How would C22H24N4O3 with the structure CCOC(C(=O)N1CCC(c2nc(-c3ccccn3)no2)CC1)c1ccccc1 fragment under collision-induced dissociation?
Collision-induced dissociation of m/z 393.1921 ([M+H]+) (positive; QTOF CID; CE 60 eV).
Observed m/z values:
78.0352 294
91.0549 999
105.0459 263
118.0663 290
128.0629 233
132.0461 323
172.1132 762
200.1084 510
